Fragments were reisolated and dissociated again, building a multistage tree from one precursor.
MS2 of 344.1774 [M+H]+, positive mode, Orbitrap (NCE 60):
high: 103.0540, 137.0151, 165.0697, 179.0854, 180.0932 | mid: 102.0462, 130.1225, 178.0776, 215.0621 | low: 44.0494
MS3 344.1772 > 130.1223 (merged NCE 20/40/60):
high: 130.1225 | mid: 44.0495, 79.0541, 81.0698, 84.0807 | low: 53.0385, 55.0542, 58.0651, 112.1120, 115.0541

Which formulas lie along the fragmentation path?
C21H27ClNO+ -(C14H11Cl)-> C7H16NO+
1. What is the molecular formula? C21H26ClNO
2. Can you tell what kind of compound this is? Benzenoids > Benzene and substituted derivatives > Diphenylmethanes
3. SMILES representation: CN1CCCC1CCOC(C)(c1ccccc1)c1ccc(Cl)cc1
4. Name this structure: clemastine
